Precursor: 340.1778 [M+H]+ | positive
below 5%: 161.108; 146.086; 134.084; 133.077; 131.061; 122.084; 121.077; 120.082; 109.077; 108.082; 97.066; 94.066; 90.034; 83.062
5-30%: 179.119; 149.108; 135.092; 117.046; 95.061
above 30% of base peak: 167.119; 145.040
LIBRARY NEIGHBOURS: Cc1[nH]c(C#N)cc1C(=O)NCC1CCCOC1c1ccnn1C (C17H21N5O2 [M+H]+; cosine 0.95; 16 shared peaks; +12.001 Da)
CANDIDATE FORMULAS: C17H26ClN3O2 (-2.5 ppm), C18H21N5O2 (+2.9 ppm), C12H23F2N5O4 (-3.8 ppm), C11H26N5O5P (+9.9 ppm); 32 CHNOPSFCl formulas within 10 ppm
FORMULA: C18H21N5O2
SMILES: Cn1nccc1C1OCCCC1CNC(=O)c1cc2cccnc2[nH]1
INSTRUMENT: Bruker timsTOF Pro 2
COLLISION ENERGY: 40 eV
CCS: 179.7
